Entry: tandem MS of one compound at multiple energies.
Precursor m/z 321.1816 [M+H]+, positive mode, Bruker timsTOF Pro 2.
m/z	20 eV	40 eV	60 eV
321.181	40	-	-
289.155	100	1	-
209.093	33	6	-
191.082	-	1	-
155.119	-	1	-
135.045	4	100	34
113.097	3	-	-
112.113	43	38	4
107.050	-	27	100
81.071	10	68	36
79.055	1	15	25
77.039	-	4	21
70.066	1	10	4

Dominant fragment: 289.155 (C16H21N2O3+) at low energy, 107.050 (C7H7O+) at high energy.
Which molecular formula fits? C17H24N2O4. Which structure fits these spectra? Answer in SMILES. c1cc(C(=O)O)ccc1CNC(=O)N(C)C1CCC(OC)CC1.
